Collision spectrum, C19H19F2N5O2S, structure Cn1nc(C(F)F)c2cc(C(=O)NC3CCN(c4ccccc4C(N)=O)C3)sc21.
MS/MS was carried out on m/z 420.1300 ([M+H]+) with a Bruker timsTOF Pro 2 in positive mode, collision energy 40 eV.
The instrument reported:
77.039 3
105.034 37
130.066 3
154.066 100
172.077 98
215.010 46
232.036 5
270.051 2
